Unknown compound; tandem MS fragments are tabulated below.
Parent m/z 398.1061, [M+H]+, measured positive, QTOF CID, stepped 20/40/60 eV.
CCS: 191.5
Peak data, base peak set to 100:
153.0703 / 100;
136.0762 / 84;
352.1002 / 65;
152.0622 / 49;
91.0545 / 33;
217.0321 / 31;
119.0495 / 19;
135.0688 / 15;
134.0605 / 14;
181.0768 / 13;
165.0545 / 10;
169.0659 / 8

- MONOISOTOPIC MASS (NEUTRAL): 397.0984
- Determine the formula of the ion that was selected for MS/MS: C21H20NO5S+
- Give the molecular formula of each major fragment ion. 352.1002 C20H18NO3S+; 153.0703 C12H9+; 152.0622 C12H8+; 136.0762 C8H10NO+; 91.0545 C7H7+
- Precursor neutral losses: CH2O2 (formic acid (or H2O + CO)) to 352.1002
- Are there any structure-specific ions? 136.0762 = tyrosine immonium; 91.0545 = benzyl/tropylium
- Candidate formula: C21H19NO5S
- Structure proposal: O=C(O)C(Cc1ccc(O)cc1)NS(=O)(=O)c1ccc(-c2ccccc2)cc1
